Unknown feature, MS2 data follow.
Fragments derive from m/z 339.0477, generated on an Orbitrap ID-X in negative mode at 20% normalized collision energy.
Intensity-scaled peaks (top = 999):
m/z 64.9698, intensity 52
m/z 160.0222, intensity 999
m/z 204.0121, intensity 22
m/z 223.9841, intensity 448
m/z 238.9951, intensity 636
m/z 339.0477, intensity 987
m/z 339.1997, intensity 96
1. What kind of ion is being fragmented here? [M-H]-
2. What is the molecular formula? C14H16N2O4S2
3. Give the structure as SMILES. CC(C)C(NS(=O)(=O)c1cnc(-c2ccccc2)s1)C(=O)O
